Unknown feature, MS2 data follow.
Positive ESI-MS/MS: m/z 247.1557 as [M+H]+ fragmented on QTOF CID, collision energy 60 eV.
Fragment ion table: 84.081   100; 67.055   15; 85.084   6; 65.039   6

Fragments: 84.081 C5H10N+; 67.055 C5H7+; 65.039 C5H5+
Formula: C13H18N4O
Rdbe: 7
Groups: amide; piperidine
Smiles: O=C(C1CC=CC1)N1CCCC(n2cncn2)C1
